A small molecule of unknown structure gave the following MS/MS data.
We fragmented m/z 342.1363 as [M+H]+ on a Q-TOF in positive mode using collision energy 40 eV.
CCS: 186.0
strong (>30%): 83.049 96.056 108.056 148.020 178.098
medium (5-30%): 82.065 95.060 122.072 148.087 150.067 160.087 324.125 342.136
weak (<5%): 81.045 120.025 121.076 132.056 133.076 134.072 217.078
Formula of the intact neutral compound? C17H16FN5O2
Enter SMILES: N#Cc1cc(C(=O)NC2CCOCC2Nc2ccncn2)ccc1F
